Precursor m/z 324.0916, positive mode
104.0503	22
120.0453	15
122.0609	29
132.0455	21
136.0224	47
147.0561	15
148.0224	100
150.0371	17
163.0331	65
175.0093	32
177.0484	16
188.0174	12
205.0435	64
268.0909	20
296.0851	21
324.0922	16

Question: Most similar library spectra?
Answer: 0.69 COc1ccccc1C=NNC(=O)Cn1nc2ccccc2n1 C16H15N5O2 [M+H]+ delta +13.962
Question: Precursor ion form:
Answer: [M+H]+
Question: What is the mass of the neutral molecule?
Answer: 323.0841
Question: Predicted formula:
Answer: C16H13N5OS
Question: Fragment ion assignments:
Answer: 205.0435 C10H9N2OS+; 163.0331 C8H7N2S+; 148.0224 C8H6NS+
Question: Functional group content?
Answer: amide, benzene ring, thiazole
Question: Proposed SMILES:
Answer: O=C(Cn1nnc2ccccc21)NCc1nc2ccccc2s1
Question: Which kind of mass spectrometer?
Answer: Bruker timsTOF Pro 2
Question: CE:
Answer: 20/40/60 eV combined
Question: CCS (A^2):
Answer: 171.1
